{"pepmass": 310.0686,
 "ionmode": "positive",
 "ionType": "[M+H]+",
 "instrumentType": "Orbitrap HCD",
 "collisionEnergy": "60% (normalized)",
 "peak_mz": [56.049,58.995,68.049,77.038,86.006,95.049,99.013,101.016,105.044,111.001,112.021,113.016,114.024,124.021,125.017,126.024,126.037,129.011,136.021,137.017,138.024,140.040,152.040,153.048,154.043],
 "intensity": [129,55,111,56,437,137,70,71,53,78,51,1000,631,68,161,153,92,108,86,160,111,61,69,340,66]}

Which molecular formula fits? C13H15N3O2S2. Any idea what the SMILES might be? O=S(=O)(NC1CCN(c2nccs2)C1)c1ccccc1.
